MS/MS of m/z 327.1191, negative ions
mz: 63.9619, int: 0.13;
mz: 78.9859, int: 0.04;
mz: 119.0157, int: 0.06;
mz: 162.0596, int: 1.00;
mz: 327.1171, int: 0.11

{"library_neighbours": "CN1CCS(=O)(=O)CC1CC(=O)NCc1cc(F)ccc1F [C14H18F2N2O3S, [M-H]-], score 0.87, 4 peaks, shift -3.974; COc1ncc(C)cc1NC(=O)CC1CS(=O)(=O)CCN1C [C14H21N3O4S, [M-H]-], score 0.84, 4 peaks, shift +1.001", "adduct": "[M-H]-", "formula": "C15H21FN2O3S", "fragments": "162.0596 C6H12NO2S-, 78.9859 CH3O2S-, 63.9619 O2S-", "rdbe": "6", "smiles": "Cc1cc(CNC(=O)CC2CS(=O)(=O)CCN2C)ccc1F", "instrument": "Bruker timsTOF Pro 2", "collision_energy": "stepped 20/40/60 eV", "ccs": "177.3"}
